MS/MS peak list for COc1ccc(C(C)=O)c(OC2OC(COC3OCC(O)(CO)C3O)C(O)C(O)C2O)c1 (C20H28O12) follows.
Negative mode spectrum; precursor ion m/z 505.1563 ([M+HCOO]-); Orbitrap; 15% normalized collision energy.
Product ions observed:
S [over 30%]: [293.0878]
M [5 to 30%]: [165.0552 / 459.1528]
W [up to 5%]: [89.0240 / 125.0239 / 149.0449 / 233.0666]
